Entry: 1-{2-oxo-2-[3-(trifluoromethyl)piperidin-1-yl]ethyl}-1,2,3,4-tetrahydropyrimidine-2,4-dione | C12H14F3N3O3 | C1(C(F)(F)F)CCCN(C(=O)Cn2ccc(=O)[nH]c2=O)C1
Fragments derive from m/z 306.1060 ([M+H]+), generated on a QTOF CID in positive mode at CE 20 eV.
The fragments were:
153.0302 100
154.0846 79
125.0350 50
306.1063 15
82.0289 7
263.1003 3
CCS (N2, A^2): 159.2
